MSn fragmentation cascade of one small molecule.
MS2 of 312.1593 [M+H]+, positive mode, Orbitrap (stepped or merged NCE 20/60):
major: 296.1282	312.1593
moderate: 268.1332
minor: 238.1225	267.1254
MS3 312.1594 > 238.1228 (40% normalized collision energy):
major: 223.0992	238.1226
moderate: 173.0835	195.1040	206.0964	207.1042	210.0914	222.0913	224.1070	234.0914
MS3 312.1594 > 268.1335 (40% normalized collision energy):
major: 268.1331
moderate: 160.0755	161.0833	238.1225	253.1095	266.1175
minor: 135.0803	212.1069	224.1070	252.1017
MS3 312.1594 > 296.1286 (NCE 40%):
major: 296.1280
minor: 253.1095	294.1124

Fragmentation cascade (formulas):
C19H22NO3+ -(C3H6O2)-> C16H16NO+
C19H22NO3+ -(C2H4O)-> C17H18NO2+
C19H22NO3+ -(CH4)-> C18H18NO3+
1. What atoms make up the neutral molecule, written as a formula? C19H21NO3
2. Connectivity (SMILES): C1(Cc2ccc(OC)c(OC)c2)=NCCc2cc(OC)ccc21
